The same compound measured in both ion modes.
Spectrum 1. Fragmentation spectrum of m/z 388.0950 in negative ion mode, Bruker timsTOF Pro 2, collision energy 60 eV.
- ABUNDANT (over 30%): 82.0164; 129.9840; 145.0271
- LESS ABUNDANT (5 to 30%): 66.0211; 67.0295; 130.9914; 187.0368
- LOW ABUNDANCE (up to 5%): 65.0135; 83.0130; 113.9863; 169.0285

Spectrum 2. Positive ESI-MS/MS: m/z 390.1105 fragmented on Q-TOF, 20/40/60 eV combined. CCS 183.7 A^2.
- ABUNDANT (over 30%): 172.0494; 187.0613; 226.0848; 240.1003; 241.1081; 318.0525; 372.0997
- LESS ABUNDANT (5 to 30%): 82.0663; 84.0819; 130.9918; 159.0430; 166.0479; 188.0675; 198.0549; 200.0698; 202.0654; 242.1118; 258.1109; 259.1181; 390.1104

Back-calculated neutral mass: 389.1023 from 388.0950 as [M-H]-; 389.1032 from 390.1105 as [M+H]+.
Q: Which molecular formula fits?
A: C16H18F3N3O3S
Q: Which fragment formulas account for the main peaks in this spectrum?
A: from the [M-H]- precursor, 145.0271 C7H4F3-, 130.9914 C3H3N2O2S-, 129.9840 C3H2N2O2S-, 67.0295 C3H3N2-
Q: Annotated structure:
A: CC1(C)CN(S(=O)(=O)c2c[nH]cn2)CC(c2cccc(C(F)(F)F)c2)O1
Q: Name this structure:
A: 4-(1H-imidazole-4-sulfonyl)-2,2-dimethyl-6-[3-(trifluoromethyl)phenyl]morpholine
